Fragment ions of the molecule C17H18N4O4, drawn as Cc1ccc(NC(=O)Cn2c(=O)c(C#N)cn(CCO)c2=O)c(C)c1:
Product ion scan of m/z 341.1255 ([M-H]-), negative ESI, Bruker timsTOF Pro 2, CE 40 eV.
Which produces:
strong (>30%): 203.080
medium (5-30%): 93.045 146.060 [C9H8NO-]
Ion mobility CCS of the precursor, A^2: 187.8
